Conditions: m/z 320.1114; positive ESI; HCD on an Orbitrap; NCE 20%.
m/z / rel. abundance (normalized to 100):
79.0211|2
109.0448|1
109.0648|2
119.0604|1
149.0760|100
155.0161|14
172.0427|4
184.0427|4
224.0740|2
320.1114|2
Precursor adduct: [M+H]+. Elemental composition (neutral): C17H18FNO2S. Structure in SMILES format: Cc1ccc(S(=O)(=O)N2CCCC2c2ccc(F)cc2)cc1. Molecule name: Ro 67-7476.
